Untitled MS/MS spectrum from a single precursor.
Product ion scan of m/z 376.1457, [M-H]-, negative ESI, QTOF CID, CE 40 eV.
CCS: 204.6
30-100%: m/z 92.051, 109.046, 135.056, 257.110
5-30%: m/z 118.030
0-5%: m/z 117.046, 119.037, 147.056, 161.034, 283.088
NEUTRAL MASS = 377.1540
PRECURSOR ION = C22H19FN3O2-
FRAGMENTS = 257.110 C15H14FN2O-, 135.056 C7H7N2O-, 109.046 C7H6F-
FORMULA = C22H20FN3O2
GROUPS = amide; urea; benzene ring; aryl fluoride
SMILES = O=C(Nc1ccccc1)Nc1ccc(C(=O)NCCc2cccc(F)c2)cc1
